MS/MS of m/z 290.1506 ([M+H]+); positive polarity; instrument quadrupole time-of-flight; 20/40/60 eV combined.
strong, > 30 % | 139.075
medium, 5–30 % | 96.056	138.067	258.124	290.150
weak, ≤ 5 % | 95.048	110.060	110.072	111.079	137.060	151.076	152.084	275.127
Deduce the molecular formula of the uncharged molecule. C15H19N3O3
SMILES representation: COc1cc(C)c(OCc2nnc3n2CCOC3)c(C)c1
Any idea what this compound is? 3-[(4-methoxy-2,6-dimethylphenoxy)methyl]-5H,6H,8H-[1,2,4]triazolo[3,4-c][1,4]oxazine
